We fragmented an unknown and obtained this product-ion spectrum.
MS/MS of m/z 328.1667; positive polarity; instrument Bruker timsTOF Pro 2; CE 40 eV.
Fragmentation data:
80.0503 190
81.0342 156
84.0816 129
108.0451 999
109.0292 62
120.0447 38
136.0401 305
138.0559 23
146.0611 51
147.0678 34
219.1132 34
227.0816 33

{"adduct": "[M+H]+", "formula": "C18H21N3O3", "smiles": "C(=O)(c1ocnc1C1CC1)N1CC(CN(C)C)Oc2ccccc21"}
